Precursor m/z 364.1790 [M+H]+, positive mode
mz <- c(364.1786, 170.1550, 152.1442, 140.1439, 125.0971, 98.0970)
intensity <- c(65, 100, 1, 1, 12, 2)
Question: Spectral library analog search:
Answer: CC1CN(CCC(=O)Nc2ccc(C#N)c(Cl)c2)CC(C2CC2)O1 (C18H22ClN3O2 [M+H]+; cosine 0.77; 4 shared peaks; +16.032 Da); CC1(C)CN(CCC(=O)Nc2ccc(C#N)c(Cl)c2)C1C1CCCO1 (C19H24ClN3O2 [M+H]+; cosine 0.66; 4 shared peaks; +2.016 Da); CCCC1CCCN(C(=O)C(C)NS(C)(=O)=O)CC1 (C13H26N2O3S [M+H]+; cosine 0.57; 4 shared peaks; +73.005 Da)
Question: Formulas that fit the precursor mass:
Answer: C19H26ClN3O2 (+1.0 ppm), C18H31Cl2NO2 (-4.0 ppm), C11H23FN9O2P (+5.7 ppm), C20H21N5O2 (+6.1 ppm); 55 CHNOPSFCl formulas within 10 ppm
Question: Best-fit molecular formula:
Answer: C19H26ClN3O2
Question: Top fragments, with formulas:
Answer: 170.1550 C10H20NO+, 125.0971 C8H13O+
Question: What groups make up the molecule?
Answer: alcohol; tertiary amine; benzene ring; piperidine; aryl chloride
Question: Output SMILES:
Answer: CC(C)C1(CO)CCCN(CCc2nc(-c3cccc(Cl)c3)no2)C1
Question: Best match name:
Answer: (1-{2-[3-(3-chlorophenyl)-1,2,4-oxadiazol-5-yl]ethyl}-3-(propan-2-yl)piperidin-3-yl)methanol
Question: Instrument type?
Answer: Bruker timsTOF Pro 2
Question: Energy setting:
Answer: stepped 20/40/60 eV
Question: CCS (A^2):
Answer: 186.4
